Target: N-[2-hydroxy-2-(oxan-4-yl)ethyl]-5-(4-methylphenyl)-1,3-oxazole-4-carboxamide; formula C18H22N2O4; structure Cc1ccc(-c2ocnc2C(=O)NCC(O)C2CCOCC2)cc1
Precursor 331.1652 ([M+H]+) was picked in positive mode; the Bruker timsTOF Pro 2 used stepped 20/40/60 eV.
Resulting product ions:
331.167(7)  313.155(17)  259.145(6)  215.082(4)  186.055(47)  174.055(35)  158.060(18)  146.060(100)
130.066(25)  119.050(20)  103.055(15)  91.054(20)
Collision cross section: 182.0
